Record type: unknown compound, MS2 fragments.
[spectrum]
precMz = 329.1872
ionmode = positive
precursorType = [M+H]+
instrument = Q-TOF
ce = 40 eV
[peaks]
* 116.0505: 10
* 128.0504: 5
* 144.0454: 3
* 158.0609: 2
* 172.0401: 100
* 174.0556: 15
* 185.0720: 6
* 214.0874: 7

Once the [M+H]+ adduct is accounted for, M = 329.1872 - 1.0073 = 328.1799 Da.
Entry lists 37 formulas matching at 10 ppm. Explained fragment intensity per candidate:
C12H24N8OS +1.7 ppm, 79%
C19H24N2O3 +3.8 ppm, 100%
C9H22F2N8O3 +5.0 ppm, 88%
C14H25ClN6O +6.4 ppm, 82%
C12H29FN4OS2 +9.9 ppm, 72%
Result: C19H24N2O3 explains the most MS/MS signal at +3.8 ppm, RDBE 9.
Candidate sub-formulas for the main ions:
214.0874 C13H12NO2+, loss of C6H13NO
185.0720 C11H9N2O+, loss of C8H16O2
174.0556 C10H8NO2+, loss of C9H17NO
172.0401 C10H6NO2+, loss of C9H19NO
128.0504 C9H6N+, loss of C10H19NO3
116.0505 C8H6N+, loss of C11H19NO3
Thus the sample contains N-methyl-2-propoxy-N-{[(1s,3s)-3-hydroxycyclobutyl]methyl}quinoline-3-carboxamide (C19H24N2O3), drawn as CCCOc1nc2ccccc2cc1C(=O)N(C)CC1CC(O)C1.
